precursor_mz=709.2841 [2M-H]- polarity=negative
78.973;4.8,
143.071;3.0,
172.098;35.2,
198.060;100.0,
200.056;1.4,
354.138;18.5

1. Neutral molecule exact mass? 355.1453
2. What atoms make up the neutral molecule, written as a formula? C17H25NO5S
3. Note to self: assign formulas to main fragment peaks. 354.138 C17H24NO5S-; 198.060 C9H12NO2S-; 172.098 C8H14NO3-; 78.973 HNO2S-
4. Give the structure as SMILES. Cc1ccc(CS(=O)(=O)NCC(C(=O)O)C2CCOCC2)cc1C
5. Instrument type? Bruker timsTOF Pro 2
6. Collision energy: 60 eV
7. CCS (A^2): 253.2
